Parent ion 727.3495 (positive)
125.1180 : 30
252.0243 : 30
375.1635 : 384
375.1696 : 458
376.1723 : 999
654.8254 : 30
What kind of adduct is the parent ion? [2M+Na]+
Formula: C21H24N2O3
SMILES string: N1(C(=O)Cc2ccc(-c3ccccc3)cc2)CCCC(O)(CC(N)=O)C1
MS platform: Bruker timsTOF Pro 2
Collision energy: 20 eV
Collision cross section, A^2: 257.8
